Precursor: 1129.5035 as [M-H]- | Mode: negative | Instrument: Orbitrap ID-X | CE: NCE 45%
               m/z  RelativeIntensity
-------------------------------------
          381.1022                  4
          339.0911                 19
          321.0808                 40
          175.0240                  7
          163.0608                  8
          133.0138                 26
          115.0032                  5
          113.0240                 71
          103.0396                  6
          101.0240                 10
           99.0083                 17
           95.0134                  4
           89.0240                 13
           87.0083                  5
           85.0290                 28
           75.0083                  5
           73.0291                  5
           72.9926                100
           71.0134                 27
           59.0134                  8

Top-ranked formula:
C54H82O25
Fragment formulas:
321.0808 C12H17O10-, 113.0240 C5H5O3-, 72.9926 C2HO3-
Give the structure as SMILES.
CC1OC(OC2C(OC3C(OC4C(OC5CCC6(C)C(CCC7(C)C6CC=C6C8CC(C)(C(=O)O)CCC8(C)CCC67C)C5(C)C)OC(C(=O)O)C(O)C4O)OC(C(=O)O)C(O)C3O)OC(C(=O)O)C(O)C2O)C(O)C(O)C1O
